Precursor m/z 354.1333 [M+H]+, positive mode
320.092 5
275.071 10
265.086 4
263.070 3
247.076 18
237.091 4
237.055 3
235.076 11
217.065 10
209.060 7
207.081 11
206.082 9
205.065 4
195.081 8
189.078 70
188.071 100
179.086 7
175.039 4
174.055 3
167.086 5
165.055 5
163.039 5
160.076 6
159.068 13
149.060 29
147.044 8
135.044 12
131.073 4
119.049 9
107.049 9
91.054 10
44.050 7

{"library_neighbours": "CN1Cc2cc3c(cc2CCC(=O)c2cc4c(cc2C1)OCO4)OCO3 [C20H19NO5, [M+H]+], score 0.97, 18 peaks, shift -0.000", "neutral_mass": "353.1263", "formula": "C20H19NO5", "fragments": "320.092 C19H14NO4+; 275.071 C18H11O3+; 135.044 C8H7O2+; 107.049 C7H7O+; 91.054 C7H7+", "rdbe": "12", "class": "Protopine alkaloids", "smiles": "CN1CCc2cc3c(cc2C(=O)Cc2cc4c(cc2C1)OCO4)OCO3", "name": "Pseudoprotopine", "instrument": "Orbitrap ID-X", "collision_energy": "60% (normalized)"}
